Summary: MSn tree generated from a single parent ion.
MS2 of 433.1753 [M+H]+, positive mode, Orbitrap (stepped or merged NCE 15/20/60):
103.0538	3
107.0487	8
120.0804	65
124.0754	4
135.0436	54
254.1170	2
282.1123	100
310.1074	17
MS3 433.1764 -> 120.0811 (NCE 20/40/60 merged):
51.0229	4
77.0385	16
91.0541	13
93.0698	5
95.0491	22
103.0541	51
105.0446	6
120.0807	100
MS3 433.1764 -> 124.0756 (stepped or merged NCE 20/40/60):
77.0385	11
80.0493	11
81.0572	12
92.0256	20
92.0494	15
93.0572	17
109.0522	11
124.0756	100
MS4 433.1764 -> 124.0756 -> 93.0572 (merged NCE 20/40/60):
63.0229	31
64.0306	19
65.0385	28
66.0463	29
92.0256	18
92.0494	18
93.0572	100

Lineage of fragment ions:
C25H25N2O5+ -(C17H15NO5)-> C8H10N+
C25H25N2O5+ -(C18H15NO4)-> C7H10NO+ -(CH3O)-> C6H7N+
Q: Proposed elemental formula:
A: C25H24N2O5
Q: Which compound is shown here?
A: EiM08-08788
Q: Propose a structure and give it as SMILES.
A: COc1cccc(NC(=O)C(Cc2ccccc2)NC(=O)C2COc3ccccc3O2)c1
